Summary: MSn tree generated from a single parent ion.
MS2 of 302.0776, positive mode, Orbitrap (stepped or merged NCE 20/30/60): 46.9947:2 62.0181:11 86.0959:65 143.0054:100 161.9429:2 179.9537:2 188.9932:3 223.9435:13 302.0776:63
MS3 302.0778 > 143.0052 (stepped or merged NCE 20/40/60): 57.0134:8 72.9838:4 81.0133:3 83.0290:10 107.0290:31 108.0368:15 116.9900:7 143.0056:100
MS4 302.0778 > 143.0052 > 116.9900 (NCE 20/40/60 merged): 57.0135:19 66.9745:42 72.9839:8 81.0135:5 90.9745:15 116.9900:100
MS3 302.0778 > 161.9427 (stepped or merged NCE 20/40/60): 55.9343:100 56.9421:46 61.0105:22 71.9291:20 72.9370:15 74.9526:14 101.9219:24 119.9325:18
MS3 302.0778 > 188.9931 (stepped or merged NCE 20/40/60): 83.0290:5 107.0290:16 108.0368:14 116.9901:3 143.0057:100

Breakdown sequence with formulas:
C14H18ClFNOS+ -(C7H13NOS)-> C7H5ClF+ -(C2H2)-> C5H3ClF+
C14H18ClFNOS+ -(C6H11NO)-> C8H7ClFS+
adduct: [M+H]+
formula: C14H17ClFNOS
smiles: c1(Cl)cccc(F)c1CSCC(=O)N1CCCCC1
